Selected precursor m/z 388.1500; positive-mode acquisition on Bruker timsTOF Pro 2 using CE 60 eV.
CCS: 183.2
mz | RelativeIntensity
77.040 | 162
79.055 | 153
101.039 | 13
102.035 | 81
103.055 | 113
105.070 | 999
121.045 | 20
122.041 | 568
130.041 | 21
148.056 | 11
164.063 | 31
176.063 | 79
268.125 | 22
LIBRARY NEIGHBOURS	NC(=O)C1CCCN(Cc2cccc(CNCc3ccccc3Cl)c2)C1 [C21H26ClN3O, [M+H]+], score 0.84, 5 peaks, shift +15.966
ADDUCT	[M+H]+
NEUTRAL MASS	387.1417
CANDIDATE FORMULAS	C11H22F5N3O6 (-0.4 ppm), C20H22FN3O2S (+2.7 ppm), C12H26N3O9P (+5.3 ppm); 109 CHNOPSFCl formulas within 10 ppm
FORMULA	C20H22FN3O2S
PRECURSOR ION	C20H23FN3O2S+
FRAGMENTS	176.063 C9H7FN3+; 164.063 C8H7FN3+; 105.070 C8H9+
SMILES	c1ccc(CS(=O)(=O)c2nnc(-c3ccccc3F)n2CC(C)C)c(C)c1
